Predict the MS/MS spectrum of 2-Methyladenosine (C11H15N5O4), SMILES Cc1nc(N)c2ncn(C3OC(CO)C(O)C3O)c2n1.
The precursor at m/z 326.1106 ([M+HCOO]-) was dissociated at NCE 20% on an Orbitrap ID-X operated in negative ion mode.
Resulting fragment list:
ABUNDANT (>30%): 44.9978, 148.0627 [C6H6N5-]
LESS ABUNDANT (5-30%): 280.1052 [C11H14N5O4-], 284.0647
